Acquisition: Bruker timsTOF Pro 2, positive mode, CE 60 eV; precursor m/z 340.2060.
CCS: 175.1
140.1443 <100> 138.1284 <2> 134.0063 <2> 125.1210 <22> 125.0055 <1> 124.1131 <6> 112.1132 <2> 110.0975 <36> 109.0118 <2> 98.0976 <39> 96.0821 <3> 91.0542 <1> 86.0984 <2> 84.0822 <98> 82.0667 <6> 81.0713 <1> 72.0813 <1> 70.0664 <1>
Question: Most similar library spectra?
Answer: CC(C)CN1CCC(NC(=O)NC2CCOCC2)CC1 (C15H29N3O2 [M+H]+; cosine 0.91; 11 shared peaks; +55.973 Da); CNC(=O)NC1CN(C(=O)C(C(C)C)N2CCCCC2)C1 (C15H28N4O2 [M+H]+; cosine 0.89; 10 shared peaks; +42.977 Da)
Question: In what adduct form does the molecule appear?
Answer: [M+H]+
Question: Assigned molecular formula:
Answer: C17H29N3O2S
Question: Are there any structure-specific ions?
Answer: 84.0822 = tetrahydropyridinium (piperidine type)
Question: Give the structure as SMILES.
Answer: CNS(=O)(=O)c1ccccc1CNC1CCN(CC(C)C)CC1
